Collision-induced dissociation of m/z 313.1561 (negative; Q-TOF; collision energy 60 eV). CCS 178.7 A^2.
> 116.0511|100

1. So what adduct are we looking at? [M-H]-
2. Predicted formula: C18H22N2O3
3. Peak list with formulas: 116.0511 C8H6N-
4. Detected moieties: carboxylic acid; amide; benzene ring; indole
5. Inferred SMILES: O=C(CCn1ccc2ccccc21)NC1CCC(C(=O)O)CC1
6. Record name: 4-[3-(1H-indol-1-yl)propanamido]cyclohexane-1-carboxylic acid
